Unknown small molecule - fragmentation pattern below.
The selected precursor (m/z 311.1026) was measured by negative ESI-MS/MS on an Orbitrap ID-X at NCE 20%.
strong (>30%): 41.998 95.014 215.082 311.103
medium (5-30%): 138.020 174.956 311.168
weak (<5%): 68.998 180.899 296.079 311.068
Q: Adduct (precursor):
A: [M-H]-
Q: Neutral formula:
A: C17H16N2O4
Q: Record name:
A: Piromelatine
Q: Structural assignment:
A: COc1ccc2[nH]cc(CCNC(=O)c3cc(=O)cco3)c2c1
